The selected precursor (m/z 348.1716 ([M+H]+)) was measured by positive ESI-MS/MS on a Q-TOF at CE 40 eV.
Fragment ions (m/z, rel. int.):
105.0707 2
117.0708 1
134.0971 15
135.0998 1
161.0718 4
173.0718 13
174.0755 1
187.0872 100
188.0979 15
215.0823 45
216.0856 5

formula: C21H21N3O2
groups: amide; benzene ring; pyrimidine
smiles: c12ccccc1CCN(C(=O)CCCc1nc3ccccc3c(=O)[nH]1)C2
